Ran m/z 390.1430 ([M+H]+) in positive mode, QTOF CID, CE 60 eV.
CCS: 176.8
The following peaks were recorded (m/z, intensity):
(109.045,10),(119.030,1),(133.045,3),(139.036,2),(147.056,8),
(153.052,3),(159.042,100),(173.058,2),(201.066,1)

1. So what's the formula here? C20H18F3N3O2
2. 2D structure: CN(Cc1ccc(C(F)(F)F)cc1)C(=O)CCn1cnc2ccccc2c1=O
3. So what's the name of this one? N-methyl-3-(4-oxo-3,4-dihydroquinazolin-3-yl)-N-{[4-(trifluoromethyl)phenyl]methyl}propanamide
